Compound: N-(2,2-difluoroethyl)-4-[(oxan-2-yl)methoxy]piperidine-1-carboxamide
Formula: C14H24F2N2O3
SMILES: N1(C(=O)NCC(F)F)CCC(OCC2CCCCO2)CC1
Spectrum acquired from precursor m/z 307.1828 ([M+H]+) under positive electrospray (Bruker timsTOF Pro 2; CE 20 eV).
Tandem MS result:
BEGIN PEAKS
picco 81.0712: 5 C6H9+
picco 84.0821: 8 C5H10N+
picco 99.0817: 15 C6H11O+
picco 110.0613: 15
picco 128.0717: 5 C6H10NO2+
picco 191.0999: 100 C8H13F2N2O+
picco 226.1446: 73 C12H20NO3+
picco 307.1841: 16 C14H25F2N2O3+
END PEAKS
